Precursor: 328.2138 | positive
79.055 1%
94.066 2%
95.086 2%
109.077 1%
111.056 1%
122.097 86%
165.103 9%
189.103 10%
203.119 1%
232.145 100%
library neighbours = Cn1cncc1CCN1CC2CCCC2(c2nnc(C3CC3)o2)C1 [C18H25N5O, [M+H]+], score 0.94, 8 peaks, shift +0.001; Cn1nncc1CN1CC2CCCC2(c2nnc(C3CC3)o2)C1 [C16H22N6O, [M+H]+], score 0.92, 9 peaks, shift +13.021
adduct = [M+H]+
candidate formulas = C18H25N5O (+1.9 ppm), C14H30FNO6 (+2.5 ppm), C13H25F4N5 (+5.9 ppm), C15H29N5OS (-8.4 ppm), C12H30ClN5O3 (+8.6 ppm); 17 CHNOPSFCl formulas within 10 ppm
formula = C18H25N5O
smiles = Cn1nccc1CCN1CC2CCCC2(c2nnc(C3CC3)o2)C1
instrument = Bruker timsTOF Pro 2
collision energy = 40 eV
ccs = 179.4
